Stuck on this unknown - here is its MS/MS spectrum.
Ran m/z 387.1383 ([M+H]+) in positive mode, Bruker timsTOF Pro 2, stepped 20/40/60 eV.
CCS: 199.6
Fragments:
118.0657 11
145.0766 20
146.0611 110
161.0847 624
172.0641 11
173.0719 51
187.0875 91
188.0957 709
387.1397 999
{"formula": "C20H22N2O4S", "smiles": "CCc1cc(=O)c2cc(NS(=O)(=O)c3cc(C)c(OC)c(C)c3)ccc2[nH]1"}
